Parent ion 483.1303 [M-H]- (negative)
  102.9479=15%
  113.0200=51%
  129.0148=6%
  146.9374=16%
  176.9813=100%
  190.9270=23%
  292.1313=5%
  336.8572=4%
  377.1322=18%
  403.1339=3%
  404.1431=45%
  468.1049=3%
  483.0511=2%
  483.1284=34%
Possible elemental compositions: C24H22F2N4O3S (-1.0 ppm), C18H21F5N4O6 (-1.1 ppm), C12H27Cl2FN8O7 (+2.5 ppm); 212 CHNOPSFCl formulas within 5 ppm
Determine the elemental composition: C24H22F2N4O3S
What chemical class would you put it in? Benzimidazoles / Phenylbenzimidazoles
Can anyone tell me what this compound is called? 4-[5-(3,5-DIFLUOROBENZENESULFONAMIDO)-1-METHYL-1H-1,3-BENZODIAZOL-2-YL]-N-(PROPAN-2-YL)BENZAMIDE
Output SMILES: CC(C)NC(=O)c1ccc(-c2nc3cc(NS(=O)(=O)c4cc(F)cc(F)c4)ccc3n2C)cc1
Instrument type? Orbitrap ID-X
Energy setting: stepped or merged NCE 20/45/60
